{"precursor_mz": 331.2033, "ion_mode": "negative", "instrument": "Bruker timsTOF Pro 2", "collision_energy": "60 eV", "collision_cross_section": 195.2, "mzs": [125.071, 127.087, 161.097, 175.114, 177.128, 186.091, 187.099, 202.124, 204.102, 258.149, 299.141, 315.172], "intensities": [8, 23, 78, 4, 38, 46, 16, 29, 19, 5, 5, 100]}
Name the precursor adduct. [M-H]-. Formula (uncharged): C19H28N2O3. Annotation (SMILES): CC(C)c1cc(C(=O)NC2CCC(=O)N(C)C2)c(O)c(C(C)C)c1. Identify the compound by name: 2-hydroxy-N-(1-methyl-6-oxopiperidin-3-yl)-3,5-bis(propan-2-yl)benzamide.
